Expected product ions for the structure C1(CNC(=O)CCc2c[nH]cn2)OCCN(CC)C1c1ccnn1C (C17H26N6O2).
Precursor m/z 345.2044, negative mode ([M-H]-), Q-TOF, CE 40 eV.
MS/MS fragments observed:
177.0890 (8)
176.0807 (14)
138.0678 (18) "C6H8N3O-"
121.0399 (100) "C6H5N2O-"
CCS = 179.3
